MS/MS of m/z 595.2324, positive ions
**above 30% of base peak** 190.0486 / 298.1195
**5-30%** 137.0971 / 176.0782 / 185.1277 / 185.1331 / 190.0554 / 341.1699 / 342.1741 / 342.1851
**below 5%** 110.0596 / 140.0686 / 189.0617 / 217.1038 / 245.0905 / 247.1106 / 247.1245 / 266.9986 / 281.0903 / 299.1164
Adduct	[2M+H]+
Formula	C16H15N3O3
Fragments	298.1195 C16H16N3O3+; 281.0903 C16H13N2O3+; 190.0486 C10H8NO3+
Groups	amide, carbamate, benzene ring, pyridine
Smiles	C1(=O)OCCN1c1ccc(C(=O)NCc2cccnc2)cc1
Instrument	Bruker timsTOF Pro 2
Collision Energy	60 eV
Ccs	229.6
